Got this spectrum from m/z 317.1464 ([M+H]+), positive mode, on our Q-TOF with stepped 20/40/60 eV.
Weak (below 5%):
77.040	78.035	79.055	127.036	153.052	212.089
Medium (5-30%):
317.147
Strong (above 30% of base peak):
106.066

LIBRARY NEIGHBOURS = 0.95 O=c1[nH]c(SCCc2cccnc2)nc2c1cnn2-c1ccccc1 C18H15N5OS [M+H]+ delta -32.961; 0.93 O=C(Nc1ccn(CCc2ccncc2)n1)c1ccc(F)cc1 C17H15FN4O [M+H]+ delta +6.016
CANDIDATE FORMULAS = C20H22ClF (-0.9 ppm), C18H18F2N2O (+1.3 ppm), C11H25ClN2O6 (-3.1 ppm); 41 CHNOPSFCl formulas within 10 ppm
FORMULA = C18H18F2N2O
SMILES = O=C(NCCc1ccncc1)C1(c2c(F)cccc2F)CCC1
